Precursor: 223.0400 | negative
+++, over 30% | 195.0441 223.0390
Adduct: [M-H]-
Neutral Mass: 224.0473
Formula: C14H8O3
Rdbe: 11
Class: Benzenoids > Anthracenes
Np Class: Polyketides > Polycyclic aromatic polyketides
Smiles: O=C1c2ccccc2C(=O)c2c(O)cccc21
Name: 1-HYDROXYANTHRAQUINONE
Main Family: Rubiaceae
Instrument: Orbitrap ID-X
Collision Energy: NCE 60
